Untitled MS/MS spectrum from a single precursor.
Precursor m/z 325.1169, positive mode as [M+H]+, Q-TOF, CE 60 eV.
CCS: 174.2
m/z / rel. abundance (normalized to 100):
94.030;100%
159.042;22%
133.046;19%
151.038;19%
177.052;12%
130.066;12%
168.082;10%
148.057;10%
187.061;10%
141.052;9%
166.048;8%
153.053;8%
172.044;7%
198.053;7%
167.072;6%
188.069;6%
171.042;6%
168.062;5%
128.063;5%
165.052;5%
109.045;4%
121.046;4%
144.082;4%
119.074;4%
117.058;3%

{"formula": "C16H15F3N2O2", "smiles": "c1cc[nH]c1C(=O)N1CCOC(c2ccc(C(F)(F)F)cc2)C1"}
